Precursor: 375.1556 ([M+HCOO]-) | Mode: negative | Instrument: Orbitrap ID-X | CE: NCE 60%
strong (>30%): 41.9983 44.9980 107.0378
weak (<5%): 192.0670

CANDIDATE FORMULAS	C18H22N2O4 (-1.7 ppm), C18H28ClFS (-3.1 ppm), C8H24Cl2N10 (+3.5 ppm), C9H21F3N8S (+3.6 ppm), C13H25F3N2O2S (-4.5 ppm); 23 CHNOPSFCl formulas within 5 ppm
FORMULA	C18H22N2O4
FRAGMENTS	107.0378 C6H5NO-, 41.9983 CNO-
DIAGNOSTIC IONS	41.9983 = cyanate
SMILES	CCOc1ccc(NC(=O)NCC2(O)CCCc3occc32)cc1
